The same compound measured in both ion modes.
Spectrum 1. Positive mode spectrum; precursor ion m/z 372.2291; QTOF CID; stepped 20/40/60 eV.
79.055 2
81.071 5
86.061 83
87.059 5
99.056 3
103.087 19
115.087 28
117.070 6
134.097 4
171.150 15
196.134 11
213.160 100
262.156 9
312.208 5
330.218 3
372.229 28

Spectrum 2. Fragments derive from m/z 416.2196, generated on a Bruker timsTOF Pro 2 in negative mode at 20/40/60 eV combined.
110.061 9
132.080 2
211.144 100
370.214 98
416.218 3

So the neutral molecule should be 371.2218 from 372.2291 as [M+H]+, 371.2214 from 416.2196 as [M+HCOO]-.
Neutral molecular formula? C21H29N3O3. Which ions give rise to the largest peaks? from the [M+HCOO]- precursor, 370.214 C21H28N3O3-; 211.144 C11H19N2O2-; 110.061 C6H8NO-. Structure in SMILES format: CC(=O)N1CCN(C(=O)NC2Cc3ccccc3C2)CCC12CCOCC2.
